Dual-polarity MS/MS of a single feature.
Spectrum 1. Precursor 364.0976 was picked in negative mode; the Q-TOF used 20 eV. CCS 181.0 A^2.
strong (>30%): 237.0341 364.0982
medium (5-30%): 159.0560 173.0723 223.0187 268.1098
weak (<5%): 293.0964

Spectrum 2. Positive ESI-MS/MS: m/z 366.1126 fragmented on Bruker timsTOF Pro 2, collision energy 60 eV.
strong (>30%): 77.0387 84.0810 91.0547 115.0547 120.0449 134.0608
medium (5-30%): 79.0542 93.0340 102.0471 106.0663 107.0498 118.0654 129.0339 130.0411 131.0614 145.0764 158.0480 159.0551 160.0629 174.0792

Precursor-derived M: 365.1049 from 364.0976 as [M-H]-, 365.1053 from 366.1126 as [M+H]+.
Formula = C16H19N3O5S
Fragments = from the [M-H]- precursor, 237.0341 C10H9N2O3S-; 223.0187 C9H7N2O3S-; 173.0723 C10H9N2O-; 159.0560 C9H7N2O-
Name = 1-{[1-(2-methoxyphenyl)-1H-pyrazol-4-yl]sulfonyl}piperidine-2-carboxylic acid
Smiles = COc1ccccc1-n1cc(S(=O)(=O)N2CCCCC2C(=O)O)cn1
